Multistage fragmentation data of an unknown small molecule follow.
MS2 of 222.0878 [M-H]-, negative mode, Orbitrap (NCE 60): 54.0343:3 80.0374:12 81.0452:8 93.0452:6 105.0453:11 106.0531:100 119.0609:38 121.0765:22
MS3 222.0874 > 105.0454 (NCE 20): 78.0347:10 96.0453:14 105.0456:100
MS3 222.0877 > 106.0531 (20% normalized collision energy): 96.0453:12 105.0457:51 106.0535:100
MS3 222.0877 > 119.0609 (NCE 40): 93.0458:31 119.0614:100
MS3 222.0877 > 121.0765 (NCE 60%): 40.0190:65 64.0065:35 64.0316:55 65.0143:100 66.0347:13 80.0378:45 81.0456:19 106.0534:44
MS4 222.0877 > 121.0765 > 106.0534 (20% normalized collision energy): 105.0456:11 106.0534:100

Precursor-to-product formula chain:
C10H12N3O3- -(C4H7NO3)-> C6H5N2-
C10H12N3O3- -(C4H6NO3)-> C6H6N2-
C10H12N3O3- -(C3H5NO3)-> C7H7N2-
C10H12N3O3- -(C3H3NO3)-> C7H9N2- -(CH3)-> C6H6N2-
1. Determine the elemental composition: C10H13N3O3
2. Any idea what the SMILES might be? CN1C(=O)CC(C(=O)O)C1c1ccnn1C
